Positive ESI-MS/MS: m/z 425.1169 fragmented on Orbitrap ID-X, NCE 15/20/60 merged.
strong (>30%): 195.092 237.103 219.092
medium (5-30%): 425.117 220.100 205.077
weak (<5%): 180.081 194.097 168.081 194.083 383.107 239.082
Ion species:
[M+H]+
Formula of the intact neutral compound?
C22H20N2O5S
What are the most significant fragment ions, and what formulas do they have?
237.103 C15H13N2O+, 219.092 C15H11N2+, 205.077 C14H9N2+, 195.092 C13H11N2+, 180.081 C13H10N+
Fragment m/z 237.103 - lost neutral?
C7H8O4S
Class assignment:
Sulfanilides
Putative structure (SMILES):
COc1ccc(S(=O)(=O)N(C(C)=O)c2ccccc2C=Cc2cc[n+]([O-])cc2)cc1
